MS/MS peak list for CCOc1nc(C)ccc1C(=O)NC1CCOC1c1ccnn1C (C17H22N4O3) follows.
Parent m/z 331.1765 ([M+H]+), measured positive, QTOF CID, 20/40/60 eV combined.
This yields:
80.0499 -> 3 "C5H6N+" / 108.0452 -> 8 "C6H6NO+" / 136.0399 -> 59 "C7H6NO2+" / 150.1032 -> 3 "C8H12N3+" / 151.0878 -> 11 "C8H11N2O+" / 164.0711 -> 100 "C9H10NO2+" / 249.1242 -> 6 "C13H17N2O3+" / 331.1771 -> 24 "C17H23N4O3+".
Collision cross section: 181.5
